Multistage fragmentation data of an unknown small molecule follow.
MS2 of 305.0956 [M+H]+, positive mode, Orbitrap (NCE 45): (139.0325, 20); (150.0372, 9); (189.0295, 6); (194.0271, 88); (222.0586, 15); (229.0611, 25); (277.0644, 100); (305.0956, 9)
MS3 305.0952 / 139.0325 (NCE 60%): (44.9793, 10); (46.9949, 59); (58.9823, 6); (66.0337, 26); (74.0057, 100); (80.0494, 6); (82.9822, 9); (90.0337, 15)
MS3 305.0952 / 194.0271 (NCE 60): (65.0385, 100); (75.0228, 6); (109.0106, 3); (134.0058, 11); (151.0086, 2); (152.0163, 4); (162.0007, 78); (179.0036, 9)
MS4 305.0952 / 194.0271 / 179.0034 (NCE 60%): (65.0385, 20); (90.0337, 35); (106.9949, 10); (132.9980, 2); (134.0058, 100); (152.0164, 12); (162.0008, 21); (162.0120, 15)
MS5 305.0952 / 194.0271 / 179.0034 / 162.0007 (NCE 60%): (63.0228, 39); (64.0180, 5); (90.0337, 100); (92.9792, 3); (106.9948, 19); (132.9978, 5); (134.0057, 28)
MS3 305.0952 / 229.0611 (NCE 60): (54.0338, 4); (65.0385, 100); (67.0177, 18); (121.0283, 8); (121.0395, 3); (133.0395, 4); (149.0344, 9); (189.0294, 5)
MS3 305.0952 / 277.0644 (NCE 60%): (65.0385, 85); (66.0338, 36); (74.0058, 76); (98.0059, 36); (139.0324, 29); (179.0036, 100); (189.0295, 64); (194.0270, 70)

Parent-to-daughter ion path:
C15H17N2O3S+, minus C9H10O3 gives C6H7N2S+
C15H17N2O3S+, minus C3H8S gives C12H9N2O3+
C15H17N2O3S+, minus C2H4 gives C13H13N2O3S+
{"formula": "C15H16N2O3S", "smiles": "CCOC(=O)c1ccc(Oc2cc(C)nc(SC)n2)cc1"}
